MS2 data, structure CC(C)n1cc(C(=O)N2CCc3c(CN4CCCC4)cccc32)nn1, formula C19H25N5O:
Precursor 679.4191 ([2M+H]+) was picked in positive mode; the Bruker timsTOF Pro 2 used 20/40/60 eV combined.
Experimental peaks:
+++ [>30%]:
269.140 [C15H17N4O+]	340.214 [C19H26N5O+]
+ [<5%]:
171.093 [C11H11N2+]	213.139 [C14H17N2+]	227.093 [C12H11N4O+]
CCS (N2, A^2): 258.4
